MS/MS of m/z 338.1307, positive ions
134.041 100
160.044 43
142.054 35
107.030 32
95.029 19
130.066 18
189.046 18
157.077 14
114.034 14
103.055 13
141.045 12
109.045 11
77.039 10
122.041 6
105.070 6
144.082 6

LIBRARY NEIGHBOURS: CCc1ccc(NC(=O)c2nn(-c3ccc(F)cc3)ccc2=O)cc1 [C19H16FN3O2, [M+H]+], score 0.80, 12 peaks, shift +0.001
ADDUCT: [M+H]+
FORMULA: C19H16FN3O2
DIAGNOSTIC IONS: 109.045 = fluorobenzyl; 77.039 = phenyl
RDBE: 13
SMILES: Cc1cccc(C)c1NC(=O)c1nn(-c2ccc(F)cc2)ccc1=O
INSTRUMENT: Bruker timsTOF Pro 2
COLLISION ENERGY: 60 eV
CCS: 181.6
